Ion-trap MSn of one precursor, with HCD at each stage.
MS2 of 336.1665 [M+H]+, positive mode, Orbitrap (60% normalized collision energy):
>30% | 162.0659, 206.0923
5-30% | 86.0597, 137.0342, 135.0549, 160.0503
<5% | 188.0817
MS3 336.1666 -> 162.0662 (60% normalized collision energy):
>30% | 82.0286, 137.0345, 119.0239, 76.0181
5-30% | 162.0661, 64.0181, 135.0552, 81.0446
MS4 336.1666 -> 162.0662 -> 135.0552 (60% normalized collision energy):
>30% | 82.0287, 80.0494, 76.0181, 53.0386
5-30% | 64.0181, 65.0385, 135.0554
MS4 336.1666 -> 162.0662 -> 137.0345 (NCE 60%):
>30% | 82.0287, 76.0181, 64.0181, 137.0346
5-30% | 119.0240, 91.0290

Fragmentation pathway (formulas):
C15H22N5O4+ -(C7H14N2O3)-> C8H8N3O+ -(CHN)-> C7H7N2O+
1. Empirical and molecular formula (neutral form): C15H21N5O4
2. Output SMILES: NC(=O)C1CN(C(=O)Nc2ccc(N3CCOCC3)nc2)CCO1
3. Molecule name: N4-[6-(morpholin-4-yl)pyridin-3-yl]morpholine-2,4-dicarboxamide
